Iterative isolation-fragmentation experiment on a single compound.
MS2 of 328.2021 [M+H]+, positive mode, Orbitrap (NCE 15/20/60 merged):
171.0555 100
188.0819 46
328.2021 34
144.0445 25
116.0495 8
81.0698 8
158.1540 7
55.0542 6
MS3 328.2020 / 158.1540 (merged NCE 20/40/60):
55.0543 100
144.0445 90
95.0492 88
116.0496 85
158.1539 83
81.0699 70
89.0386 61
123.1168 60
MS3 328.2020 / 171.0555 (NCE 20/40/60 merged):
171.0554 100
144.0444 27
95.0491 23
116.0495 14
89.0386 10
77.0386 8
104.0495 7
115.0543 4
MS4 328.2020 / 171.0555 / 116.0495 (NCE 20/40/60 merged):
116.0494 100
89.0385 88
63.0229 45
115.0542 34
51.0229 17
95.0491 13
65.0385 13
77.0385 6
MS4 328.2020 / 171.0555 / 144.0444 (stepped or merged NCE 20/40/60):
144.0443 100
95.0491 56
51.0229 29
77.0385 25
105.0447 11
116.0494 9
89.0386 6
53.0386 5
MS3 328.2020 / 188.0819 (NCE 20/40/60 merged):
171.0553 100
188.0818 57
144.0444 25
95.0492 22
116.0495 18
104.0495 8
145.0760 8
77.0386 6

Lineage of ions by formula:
C19H26N3O2+, minus C10H6N2O gives C9H20NO+
C19H26N3O2+, minus C9H19NO gives C10H7N2O+, minus C2HNO gives C8H6N+
C19H26N3O2+, minus C9H19NO gives C10H7N2O+, minus CHN gives C9H6NO+
C19H26N3O2+, minus C9H16O gives C10H10N3O+
{"formula": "C19H25N3O2", "smiles": "CC(C)CC1CC(NC(=O)c2cn[nH]c2-c2ccccc2)CCO1"}
